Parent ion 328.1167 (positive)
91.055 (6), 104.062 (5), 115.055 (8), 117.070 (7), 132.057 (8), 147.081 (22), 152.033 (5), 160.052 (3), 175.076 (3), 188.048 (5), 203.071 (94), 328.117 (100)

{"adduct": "[M+H]+", "candidate_formulas": "C11H22NO8P (+3.4 ppm), C16H16F3NO3 (+3.7 ppm), C13H18ClF4N3 (-9.5 ppm); 53 CHNOPSFCl formulas within 10 ppm", "formula": "C16H16F3NO3", "fragments": "203.071 C12H11O3+, 152.033 C5H5F3NO+, 132.057 C9H8O+, 117.070 C9H9+", "rdbe": "8", "name": "1-(7-methoxy-3,5-dimethyl-1-benzofuran-2-carbonyl)-3-(trifluoromethyl)azetidine", "smiles": "COc1cc(C)cc2c(C)c(C(=O)N3CC(C(F)(F)F)C3)oc12", "instrument": "Bruker timsTOF Pro 2", "collision_energy": "stepped 20/40/60 eV", "ccs": "172.7"}
